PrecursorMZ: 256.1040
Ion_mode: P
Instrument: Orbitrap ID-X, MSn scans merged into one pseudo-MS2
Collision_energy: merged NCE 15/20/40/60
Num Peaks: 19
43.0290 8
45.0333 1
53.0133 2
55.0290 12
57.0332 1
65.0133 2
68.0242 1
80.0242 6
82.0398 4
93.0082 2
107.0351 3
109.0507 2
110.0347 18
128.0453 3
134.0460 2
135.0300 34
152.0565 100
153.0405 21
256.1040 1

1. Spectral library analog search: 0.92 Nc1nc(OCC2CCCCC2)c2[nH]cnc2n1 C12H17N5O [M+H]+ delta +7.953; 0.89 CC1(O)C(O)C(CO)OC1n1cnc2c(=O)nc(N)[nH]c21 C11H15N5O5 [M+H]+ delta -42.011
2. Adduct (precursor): [M+H]+
3. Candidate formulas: C9H13N5O4 (-0.1 ppm), C7H15F2N5OS (+0.7 ppm), C9H21NO3S2 (+1.7 ppm); 5 CHNOPSFCl formulas within 5 ppm
4. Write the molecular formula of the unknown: C9H13N5O4
5. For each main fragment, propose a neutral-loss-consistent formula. 152.0565 C5H6N5O+, 135.0300 C5H3N4O+, 107.0351 C4H3N4+
6. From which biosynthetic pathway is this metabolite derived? Alkaloids; Pseudoalkaloids; pteridine alkaloids
7. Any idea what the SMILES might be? Nc1nc(=O)c2ncn(COC(CO)CO)c2[nH]1
8. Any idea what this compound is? Ganciclovir
9. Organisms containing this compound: Homo sapiens, Acremonium persicinum
